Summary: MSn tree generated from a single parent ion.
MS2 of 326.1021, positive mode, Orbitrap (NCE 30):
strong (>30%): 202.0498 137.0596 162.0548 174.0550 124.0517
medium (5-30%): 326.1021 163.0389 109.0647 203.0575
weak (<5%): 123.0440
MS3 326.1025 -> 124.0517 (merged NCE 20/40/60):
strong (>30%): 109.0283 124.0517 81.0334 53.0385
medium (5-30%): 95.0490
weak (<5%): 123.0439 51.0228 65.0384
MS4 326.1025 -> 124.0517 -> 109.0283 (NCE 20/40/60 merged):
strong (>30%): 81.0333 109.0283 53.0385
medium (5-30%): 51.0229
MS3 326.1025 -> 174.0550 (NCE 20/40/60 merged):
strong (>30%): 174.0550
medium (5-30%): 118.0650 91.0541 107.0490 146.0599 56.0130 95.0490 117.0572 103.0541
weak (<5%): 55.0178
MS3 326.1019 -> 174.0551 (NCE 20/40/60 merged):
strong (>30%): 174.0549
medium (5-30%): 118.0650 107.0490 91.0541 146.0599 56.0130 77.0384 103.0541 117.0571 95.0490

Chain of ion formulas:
C18H16NO5+ -(C11H8NO3)-> C7H8O2+ -(CH3)-> C6H5O2+
C18H16NO5+ -(C8H8O3)-> C10H8NO2+
C18H16NO5+ -(C8H8O3)-> C10H8NO2+
Ion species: [M+H]+. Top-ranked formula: C18H15NO5. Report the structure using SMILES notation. COc1ccc(OCC(=O)Nc2cc(=O)oc3ccccc23)cc1.
